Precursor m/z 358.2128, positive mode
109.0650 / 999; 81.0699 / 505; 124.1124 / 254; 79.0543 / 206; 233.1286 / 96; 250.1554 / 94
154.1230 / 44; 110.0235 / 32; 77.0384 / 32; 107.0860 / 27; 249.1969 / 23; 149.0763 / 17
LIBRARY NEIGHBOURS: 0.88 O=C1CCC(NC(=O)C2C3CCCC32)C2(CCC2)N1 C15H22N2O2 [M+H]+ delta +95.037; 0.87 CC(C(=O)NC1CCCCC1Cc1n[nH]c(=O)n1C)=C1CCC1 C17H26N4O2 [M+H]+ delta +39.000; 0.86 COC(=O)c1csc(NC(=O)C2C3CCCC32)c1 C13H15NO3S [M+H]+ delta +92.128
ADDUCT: [M+H]+
CANDIDATE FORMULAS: C20H27N3O3 (+0.8 ppm), C13H33ClN5O2P (-1.4 ppm), C16H31N5S2 (+9.6 ppm); 39 CHNOPSFCl formulas within 10 ppm
FORMULA: C20H27N3O3
GROUPS: amide, piperidine
SMILES: O=C(NC1CN(C(=O)Cc2ccon2)CC2(CCC2)C1)C1C2CCCC21
INSTRUMENT: Bruker timsTOF Pro 2
COLLISION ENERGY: 40 eV
CCS: 188.5
